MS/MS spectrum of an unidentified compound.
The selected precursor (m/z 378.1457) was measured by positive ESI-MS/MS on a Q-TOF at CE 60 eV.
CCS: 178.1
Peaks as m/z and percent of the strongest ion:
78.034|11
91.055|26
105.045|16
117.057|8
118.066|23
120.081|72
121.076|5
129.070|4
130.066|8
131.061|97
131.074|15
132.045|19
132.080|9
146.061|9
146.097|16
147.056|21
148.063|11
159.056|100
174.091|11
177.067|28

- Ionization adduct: [M+H]+
- Anyone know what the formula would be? C21H19N3O4
- Inferred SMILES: Cc1ccc(N2CC(C(=O)OCc3cc(=O)n4ccccc4n3)CC2=O)cc1
